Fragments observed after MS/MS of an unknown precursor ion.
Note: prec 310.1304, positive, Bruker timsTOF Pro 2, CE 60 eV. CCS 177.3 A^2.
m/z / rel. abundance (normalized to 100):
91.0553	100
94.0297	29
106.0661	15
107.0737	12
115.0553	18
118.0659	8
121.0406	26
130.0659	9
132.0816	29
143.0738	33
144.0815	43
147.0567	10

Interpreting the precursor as [M+H]+ gives M = 310.1304 - 1.0073, i.e. 309.1231 Da.
Elemental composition C16H15N5O2 (+1.8 ppm, RDBE 12), picked from 32 formulas within 10 ppm.
Breaking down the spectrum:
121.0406 C6H5N2O+, loss of C10H11N3O
94.0297 C5H4NO+, loss of C11H12N4O
91.0553 C7H7+, loss of C9H9N5O2
Pieces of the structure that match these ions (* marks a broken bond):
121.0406 *C(=O)Nc1ncccc1*
94.0297 *c1ncccc1O
91.0553 *c1ccc(C)cc1
Answer: C16H15N5O2, Cc1ccc(-n2nnc(C(=O)Nc3ncccc3O)c2C)cc1
